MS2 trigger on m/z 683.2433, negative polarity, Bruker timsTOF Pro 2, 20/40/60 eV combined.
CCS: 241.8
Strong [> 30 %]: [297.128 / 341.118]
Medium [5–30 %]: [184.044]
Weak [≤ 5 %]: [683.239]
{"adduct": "[2M-H]-", "formula": "C15H22N2O5S", "smiles": "CN(C)S(=O)(=O)c1ccc(C(=O)NC(C(=O)O)C(C)(C)C)cc1"}
